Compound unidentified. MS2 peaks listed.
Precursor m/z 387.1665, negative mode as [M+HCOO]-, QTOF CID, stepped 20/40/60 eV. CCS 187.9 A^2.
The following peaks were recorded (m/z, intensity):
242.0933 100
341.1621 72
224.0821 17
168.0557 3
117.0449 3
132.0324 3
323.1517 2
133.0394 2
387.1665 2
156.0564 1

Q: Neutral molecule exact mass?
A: 342.1692
Q: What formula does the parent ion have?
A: C19H23N4O5-
Q: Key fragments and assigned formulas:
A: 341.1621 C18H21N4O3-, 242.0933 C13H12N3O2-, 224.0821 C13H10N3O-, 168.0557 C10H6N3-
Q: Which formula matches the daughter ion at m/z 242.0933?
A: C13H12N3O2-
Q: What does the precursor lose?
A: CH2O2 (formic acid from the adduct) to 341.1621
Q: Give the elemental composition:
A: C18H22N4O3
Q: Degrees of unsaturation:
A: 10
Q: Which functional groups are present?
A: amide; alcohol; pyridine; piperidine; pyrrolidine; imidazole
Q: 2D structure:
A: O=C(c1ccc2cncn2c1)N1CCCC(O)(C(=O)N2CCCC2)C1
